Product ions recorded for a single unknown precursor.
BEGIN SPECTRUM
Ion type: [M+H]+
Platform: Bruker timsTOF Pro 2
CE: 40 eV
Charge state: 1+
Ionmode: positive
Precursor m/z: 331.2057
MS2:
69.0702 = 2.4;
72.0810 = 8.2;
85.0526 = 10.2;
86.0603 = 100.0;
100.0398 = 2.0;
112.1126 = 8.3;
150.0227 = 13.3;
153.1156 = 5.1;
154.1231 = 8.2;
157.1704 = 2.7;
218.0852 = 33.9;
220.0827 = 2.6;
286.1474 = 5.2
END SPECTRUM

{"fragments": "286.1474 C14H24NO3S+, 218.0852 C9H16NO3S+, 154.1231 C9H16NO+, 112.1126 C7H14N+, 72.0810 C4H10N+", "neutral_losses": "C2H7N (dimethylamine or ethylamine) to 286.1474", "formula": "C16H30N2O3S", "smiles": "CN(C)CCN(C(=O)CS(=O)(=O)C1CCCC1)C1CCCC1"}
